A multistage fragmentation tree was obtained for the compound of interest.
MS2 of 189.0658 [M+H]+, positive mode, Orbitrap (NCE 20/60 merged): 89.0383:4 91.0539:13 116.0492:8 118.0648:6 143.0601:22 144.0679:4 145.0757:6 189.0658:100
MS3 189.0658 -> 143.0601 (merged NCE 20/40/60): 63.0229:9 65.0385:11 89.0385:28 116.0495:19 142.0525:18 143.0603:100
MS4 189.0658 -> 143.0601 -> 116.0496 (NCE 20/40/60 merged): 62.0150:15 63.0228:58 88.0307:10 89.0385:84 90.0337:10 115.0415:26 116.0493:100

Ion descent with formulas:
C10H9N2O2+ -(CH2O2)-> C9H7N2+ -(CHN)-> C8H6N+
{"formula": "C10H8N2O2", "name": "7-Methylquinoxaline-6-carboxylic acid", "smiles": "Cc1cc2nccnc2cc1C(=O)O"}
